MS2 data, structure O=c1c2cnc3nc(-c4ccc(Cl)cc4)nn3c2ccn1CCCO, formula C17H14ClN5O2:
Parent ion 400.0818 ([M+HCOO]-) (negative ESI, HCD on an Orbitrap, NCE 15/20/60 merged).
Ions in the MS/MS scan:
S 30-100%: 354.0738; 298.0480; 44.9976 | M 5-30%: 41.9979; 229.0277 | W 0-5%: 255.0435; 296.0336
